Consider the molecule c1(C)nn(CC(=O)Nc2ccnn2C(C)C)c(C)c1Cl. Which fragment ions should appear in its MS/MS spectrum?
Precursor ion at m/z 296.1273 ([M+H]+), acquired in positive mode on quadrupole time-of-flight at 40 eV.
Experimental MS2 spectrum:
Mass	I	annotation
143.0376	100	C6H8ClN2+
96.0560	16	C4H6N3+
124.0508	7	C5H6N3O+
131.0378	7	C5H8ClN2+
84.0557	6	C3H6N3+
116.0268	5
94.0403	5	C4H4N3+
